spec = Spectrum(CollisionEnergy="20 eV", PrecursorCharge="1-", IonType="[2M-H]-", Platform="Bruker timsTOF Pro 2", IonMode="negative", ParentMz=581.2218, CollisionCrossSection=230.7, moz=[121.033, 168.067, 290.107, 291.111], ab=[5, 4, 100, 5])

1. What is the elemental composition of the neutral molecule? C12H21NO5S
2. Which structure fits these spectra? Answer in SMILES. CC(C)CS(=O)(=O)CCC(=O)N1CCC(C(=O)O)C1
